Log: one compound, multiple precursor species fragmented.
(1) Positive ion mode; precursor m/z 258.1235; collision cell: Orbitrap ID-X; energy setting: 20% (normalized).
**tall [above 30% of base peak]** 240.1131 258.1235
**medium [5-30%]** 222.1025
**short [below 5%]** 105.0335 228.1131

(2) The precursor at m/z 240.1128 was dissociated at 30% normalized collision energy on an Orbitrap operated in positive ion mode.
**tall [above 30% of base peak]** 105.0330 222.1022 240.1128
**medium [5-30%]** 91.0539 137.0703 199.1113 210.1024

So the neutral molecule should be 257.1162 from 258.1235 as [M+H]+, 257.1161 from 240.1128 as [M+H-H2O]+.
formula: C14H15N3O2
fragments: from the [M+H-H2O]+ precursor, 222.1022 C14H12N3+; 210.1024 C13H12N3+; 137.0703 C7H9N2O+; 105.0330 C7H5O+
smiles: O=C(Nc1cc(C2CCCO2)n[nH]1)c1ccccc1
